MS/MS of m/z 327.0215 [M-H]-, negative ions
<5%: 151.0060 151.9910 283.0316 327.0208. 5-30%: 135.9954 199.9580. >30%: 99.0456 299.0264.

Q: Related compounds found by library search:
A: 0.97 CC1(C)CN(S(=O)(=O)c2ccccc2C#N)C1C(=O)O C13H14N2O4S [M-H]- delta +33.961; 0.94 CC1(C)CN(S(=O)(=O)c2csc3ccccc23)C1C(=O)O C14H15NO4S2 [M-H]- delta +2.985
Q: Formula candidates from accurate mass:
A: C13H13ClN2O4S (+1.0 ppm), C21H9ClO2 (-1.0 ppm), C12H18Cl2O4S (-4.6 ppm), C11H10ClFN6OS (-6.6 ppm), C10H12F3N2O3PS (+9.0 ppm); 112 CHNOPSFCl formulas within 10 ppm
Q: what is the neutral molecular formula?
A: C13H13ClN2O4S
Q: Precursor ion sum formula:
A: C13H12ClN2O4S-
Q: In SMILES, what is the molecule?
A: CC1(C)CN(S(=O)(=O)c2ccc(Cl)cc2C#N)C1C(=O)O
Q: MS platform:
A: Bruker timsTOF Pro 2
Q: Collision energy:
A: 20/40/60 eV combined
Q: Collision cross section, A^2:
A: 169.4
